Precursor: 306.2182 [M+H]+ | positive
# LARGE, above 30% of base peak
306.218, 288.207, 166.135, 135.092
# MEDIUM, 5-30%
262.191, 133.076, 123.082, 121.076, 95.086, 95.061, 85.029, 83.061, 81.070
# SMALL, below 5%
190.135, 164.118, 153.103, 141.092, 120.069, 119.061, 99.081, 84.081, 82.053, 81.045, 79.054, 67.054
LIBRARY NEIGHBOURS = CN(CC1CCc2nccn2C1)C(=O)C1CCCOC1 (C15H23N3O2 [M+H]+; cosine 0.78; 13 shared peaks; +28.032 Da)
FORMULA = C17H27N3O2
FRAGMENTS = 288.207 C17H26N3O+, 166.135 C9H16N3+, 135.092 C8H11N2+, 123.082 C8H11O+, 121.076 C7H9N2+, 95.086 C7H11+, 95.061 C5H7N2+, 81.070 C6H9+
GROUPS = amide, imidazole
SMILES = CC1CCC(CCC(=O)N(C)CC2CCc3nccn3C2)O1
INSTRUMENT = Bruker timsTOF Pro 2
COLLISION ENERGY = 40 eV
CCS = 169.3
